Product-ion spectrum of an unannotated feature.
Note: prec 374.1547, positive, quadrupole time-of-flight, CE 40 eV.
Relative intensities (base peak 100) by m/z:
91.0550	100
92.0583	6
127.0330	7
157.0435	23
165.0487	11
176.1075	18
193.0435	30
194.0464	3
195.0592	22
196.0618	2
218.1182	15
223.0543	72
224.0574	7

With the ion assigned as [M+H]+, the free molecule has mass 374.1547 - 1.0073 = 373.1474.
My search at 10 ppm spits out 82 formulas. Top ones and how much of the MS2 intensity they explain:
C16H24FN3O4S +0.7 ppm, 65%
C14H26F2NO6P +2.3 ppm, 58%
C10H28N7O2PS2 -2.5 ppm, 56%
C10H25FN7O3PS +3.5 ppm, 54%
C19H23N3O3S +3.8 ppm, 65%
Tied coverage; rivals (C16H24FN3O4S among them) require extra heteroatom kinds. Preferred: C19H23N3O3S, +3.8 ppm, RDBE 10.
What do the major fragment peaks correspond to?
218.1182 C13H16NO2+, loss of C6H8N2OS
195.0592 C9H11N2OS+, loss of C10H13NO2
193.0435 C9H9N2OS+, loss of C10H15NO2
176.1075 C11H14NO+, loss of C8H10N2O2S
165.0487 C8H9N2S+, loss of C11H15NO3
157.0435 C6H9N2OS+, loss of C13H15NO2
91.0550 C7H7+, loss of C12H17N3O3S; benzyl/tropylium
Annotation: C1C(CC(=O)Nc2nc3c(s2)COCC3)OCCN1Cc1ccccc1, C19H23N3O3S
A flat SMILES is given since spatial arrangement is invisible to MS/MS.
